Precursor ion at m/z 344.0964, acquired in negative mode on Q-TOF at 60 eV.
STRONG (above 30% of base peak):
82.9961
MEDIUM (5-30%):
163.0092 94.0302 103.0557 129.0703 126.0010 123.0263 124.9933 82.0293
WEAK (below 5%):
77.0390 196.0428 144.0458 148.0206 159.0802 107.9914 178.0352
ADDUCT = [M-H]-
FORMULA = C18H19NO4S
SMILES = O=C(NCC1(CO)CCC1c1ccccc1)c1csc(C(=O)O)c1
NAME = rac-4-({[(1R,2R)-1-(hydroxymethyl)-2-phenylcyclobutyl]methyl}carbamoyl)thiophene-2-carboxylic acid
